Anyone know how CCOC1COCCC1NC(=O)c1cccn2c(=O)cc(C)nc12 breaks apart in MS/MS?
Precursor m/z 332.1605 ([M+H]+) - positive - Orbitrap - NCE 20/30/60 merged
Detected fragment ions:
55.0542:194[C4H7+] 71.0491:50[C4H7O+] 83.0490:949[C5H7O+] 85.0646:40[C5H9O+] 90.0338:49 99.0804:23[C6H11O+] 108.0444:44[C6H6NO+] 131.0604:289[C8H7N2+] 144.0557:64[C8H6N3+] 145.0398:24[C8H5N2O+] 146.0237:36 159.0554:21[C9H7N2O+] 163.0503:70 186.0662:84[C10H8N3O+] 187.0503:200[C10H7N2O2+] 204.0768:97[C10H10N3O2+] 205.0608:173 268.1081:36[C15H14N3O2+] 286.1189:567[C15H16N3O3+] 332.1603:999[C17H22N3O4+]
